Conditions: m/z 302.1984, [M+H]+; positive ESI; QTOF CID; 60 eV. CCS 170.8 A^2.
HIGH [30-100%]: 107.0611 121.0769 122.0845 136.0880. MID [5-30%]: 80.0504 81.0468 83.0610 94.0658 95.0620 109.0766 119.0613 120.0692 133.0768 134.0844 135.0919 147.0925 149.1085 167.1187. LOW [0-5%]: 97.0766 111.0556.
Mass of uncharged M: 301.1903. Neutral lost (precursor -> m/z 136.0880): C9H14N2O. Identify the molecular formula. C16H23N5O. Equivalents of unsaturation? 8. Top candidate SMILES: Cc1cnc(NCC2CCCOC2c2nccn2C)nc1C. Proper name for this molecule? 4,5-dimethyl-N-{[(2R,3S)-2-(1-methyl-1H-imidazol-2-yl)oxan-3-yl]methyl}pyrimidin-2-amine.
